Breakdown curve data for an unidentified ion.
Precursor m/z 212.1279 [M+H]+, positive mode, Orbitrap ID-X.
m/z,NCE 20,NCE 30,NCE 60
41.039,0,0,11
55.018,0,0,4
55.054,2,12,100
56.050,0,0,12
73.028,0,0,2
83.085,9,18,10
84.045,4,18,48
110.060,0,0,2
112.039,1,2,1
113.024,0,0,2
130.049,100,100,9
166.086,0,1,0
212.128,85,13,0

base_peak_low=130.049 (C5H8NO3+); base_peak_high=55.054 (C4H7+)
Q: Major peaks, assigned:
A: 130.049 C5H8NO3+, 84.045 C4H6NO+, 83.085 C6H11+, 56.050 C3H6N+, 55.054 C4H7+, 41.039 C3H5+
Q: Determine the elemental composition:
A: C11H17NO3
Q: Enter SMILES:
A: O=C(O)C1CC(=O)N(C2CCCCC2)C1
